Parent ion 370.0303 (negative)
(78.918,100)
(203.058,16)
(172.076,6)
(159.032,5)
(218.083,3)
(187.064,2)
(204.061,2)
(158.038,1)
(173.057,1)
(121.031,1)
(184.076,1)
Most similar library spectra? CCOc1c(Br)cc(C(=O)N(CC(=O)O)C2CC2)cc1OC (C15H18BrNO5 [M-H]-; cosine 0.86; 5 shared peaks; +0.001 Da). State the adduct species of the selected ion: [M-H]-. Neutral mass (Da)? 371.0368. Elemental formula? C15H18BrNO5. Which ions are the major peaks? 218.083 C12H12NO3-; 203.058 C11H9NO3-; 172.076 C11H10NO-; 78.918 Br-. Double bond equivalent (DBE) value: 7. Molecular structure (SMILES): CCOc1c(Br)cc(C(=O)N2CCCC2C(=O)O)cc1OC. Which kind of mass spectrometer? Bruker timsTOF Pro 2. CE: 40 eV. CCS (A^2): 177.6.
